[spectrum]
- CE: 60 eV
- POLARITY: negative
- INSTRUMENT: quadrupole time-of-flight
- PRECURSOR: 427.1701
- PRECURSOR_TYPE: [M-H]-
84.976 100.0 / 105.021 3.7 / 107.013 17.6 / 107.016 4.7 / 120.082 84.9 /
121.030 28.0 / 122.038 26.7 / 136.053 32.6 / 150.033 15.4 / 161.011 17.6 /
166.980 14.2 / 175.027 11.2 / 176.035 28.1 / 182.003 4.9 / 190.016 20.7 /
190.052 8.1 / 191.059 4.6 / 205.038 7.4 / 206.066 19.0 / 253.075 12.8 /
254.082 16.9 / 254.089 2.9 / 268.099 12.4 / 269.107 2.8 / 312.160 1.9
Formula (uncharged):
C23H28N2O4S
Molecular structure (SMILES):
COc1cc(C(=O)N2CSCC2C(=O)Nc2ccc(C)c(C)c2)ccc1OC(C)C
Common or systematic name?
N-(3,4-dimethylphenyl)-3-[3-methoxy-4-(propan-2-yloxy)benzoyl]-1,3-thiazolidine-4-carboxamide
